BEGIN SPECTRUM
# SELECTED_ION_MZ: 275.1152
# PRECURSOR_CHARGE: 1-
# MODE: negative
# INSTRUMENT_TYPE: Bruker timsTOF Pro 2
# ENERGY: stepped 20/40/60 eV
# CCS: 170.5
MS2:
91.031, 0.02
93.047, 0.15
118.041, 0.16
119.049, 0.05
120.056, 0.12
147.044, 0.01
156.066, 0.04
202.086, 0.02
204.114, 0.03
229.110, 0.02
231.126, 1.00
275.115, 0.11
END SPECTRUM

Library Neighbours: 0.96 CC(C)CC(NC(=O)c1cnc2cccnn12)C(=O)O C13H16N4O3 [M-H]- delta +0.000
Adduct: [M-H]-
Formula: C13H16N4O3
Precursor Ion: C13H15N4O3-
Fragments: 231.126 C12H15N4O-, 120.056 C6H6N3-, 118.041 C6H4N3-
Neutral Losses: CO2 (carbon dioxide) to 231.126
Smiles: n1cccc2ncc(C(=O)NC(CCCC)C(=O)O)n12
Name: 2-({imidazo[1,2-b]pyridazin-3-yl}formamido)hexanoic acid
